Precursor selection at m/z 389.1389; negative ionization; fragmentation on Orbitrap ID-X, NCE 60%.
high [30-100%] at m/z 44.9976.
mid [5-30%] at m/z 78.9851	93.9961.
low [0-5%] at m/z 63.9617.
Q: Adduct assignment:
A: [M+HCOO]-
Q: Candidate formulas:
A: C15H24N2O5S (+0.3 ppm), C17H21N4O2P (+1.4 ppm), C14H22FN4O3P (-1.9 ppm), C17H25ClO5 (+4.8 ppm); 35 CHNOPSFCl formulas within 5 ppm
Q: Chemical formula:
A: C15H24N2O5S
Q: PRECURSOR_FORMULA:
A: C16H25N2O7S-
Q: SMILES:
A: COC1(CNC(=O)c2cc(C)oc2C)CCN(S(C)(=O)=O)CC1
